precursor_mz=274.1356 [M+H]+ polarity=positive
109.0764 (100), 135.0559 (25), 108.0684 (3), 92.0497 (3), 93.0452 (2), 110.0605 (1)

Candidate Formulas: C15H16FN3O (+2.1 ppm), C9H18F3N3O3 (-6.2 ppm), C10H16F5N3 (+6.9 ppm), C8H13F2N9 (+7.8 ppm); 15 CHNOPSFCl formulas within 10 ppm
Formula: C15H16FN3O
Fragments: 135.0559 C7H7N2O+; 109.0764 C6H9N2+
Smiles: Cc1cnccc1NC(=O)NCCc1cccc(F)c1
Instrument: Bruker timsTOF Pro 2
Collision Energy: 40 eV
Ccs: 165.2
